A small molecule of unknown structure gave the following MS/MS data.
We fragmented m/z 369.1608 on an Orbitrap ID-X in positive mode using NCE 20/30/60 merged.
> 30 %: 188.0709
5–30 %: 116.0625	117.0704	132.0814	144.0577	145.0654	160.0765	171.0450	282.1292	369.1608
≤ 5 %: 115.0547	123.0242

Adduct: [M+H]+
Neutral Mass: 368.1536
Precursor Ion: C21H22FN2O3+
Formula: C21H21FN2O3
Rdbe: 12
Smiles: O=C1CCCc2cc(C(=O)N3CCOC(c4ccc(F)cc4)C3)ccc2N1
Name: 7-[2-(4-fluorophenyl)morpholine-4-carbonyl]-2,3,4,5-tetrahydro-1H-1-benzazepin-2-one
